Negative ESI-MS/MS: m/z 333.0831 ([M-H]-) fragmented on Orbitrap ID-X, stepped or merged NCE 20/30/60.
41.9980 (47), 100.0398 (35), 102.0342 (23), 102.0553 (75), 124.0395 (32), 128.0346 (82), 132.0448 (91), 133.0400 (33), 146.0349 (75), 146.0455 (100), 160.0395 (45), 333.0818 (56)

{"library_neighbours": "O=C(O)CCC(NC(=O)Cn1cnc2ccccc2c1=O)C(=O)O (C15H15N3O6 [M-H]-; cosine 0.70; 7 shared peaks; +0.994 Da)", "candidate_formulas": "C16H19N2O2PS (-0.3 ppm), C15H21ClFO3P (+0.9 ppm), C14H17ClF2N2O3 (+2.4 ppm), C14H14N4O6 (-2.9 ppm); 39 CHNOPSFCl formulas within 5 ppm", "formula": "C14H14N4O6", "fragments": "146.0455 C5H8NO4-, 146.0349 C7H4N3O-, 128.0346 C5H6NO3-, 102.0553 C4H8NO2-, 41.9980 CNO-", "diagnostic_ions": "41.9980 = cyanate", "smiles": "O=C(O)CCC(NC(=O)Cn1nnc2ccccc2c1=O)C(=O)O"}
